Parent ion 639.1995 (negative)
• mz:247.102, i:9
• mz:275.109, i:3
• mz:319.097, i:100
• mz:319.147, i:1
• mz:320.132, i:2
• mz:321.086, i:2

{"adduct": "[2M-H]-", "neutral_mass": "320.1040", "formula": "C15H17ClN4O2", "fragments": "319.097 C15H16ClN4O2-", "smiles": "O=C(O)c1cccc(CN2CCCC(n3ccnn3)C2)c1Cl", "instrument": "Bruker timsTOF Pro 2", "collision_energy": "20 eV", "ccs": "239.7"}
